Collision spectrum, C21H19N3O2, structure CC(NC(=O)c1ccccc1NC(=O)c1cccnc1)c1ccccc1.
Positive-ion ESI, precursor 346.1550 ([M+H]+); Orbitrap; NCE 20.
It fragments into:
strong (>30%): 225.0657 [C13H9N2O2+]
medium (5-30%): 105.0694 [C8H9+] 122.0959 [C8H12N+]
weak (<5%): 242.0924 [C13H12N3O2+]
